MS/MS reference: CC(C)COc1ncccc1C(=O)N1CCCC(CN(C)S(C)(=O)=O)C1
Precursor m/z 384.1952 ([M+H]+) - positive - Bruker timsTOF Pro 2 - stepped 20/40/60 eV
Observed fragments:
- big peaks (30-100%): 122.0240 [C6H4NO2+] 207.1167 328.1334 [C14H22N3O4S+]
- mid-size peaks (5-30%): 94.0290 [C5H4NO+] 98.0966 [C6H12N+] 178.0869 [C10H12NO2+] 209.1136 330.1315 384.1955 [C18H30N3O4S+]
- small peaks (0-5%): 97.0888 [C6H11N+] 129.1389 [C7H17N2+]
Collision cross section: 183.7
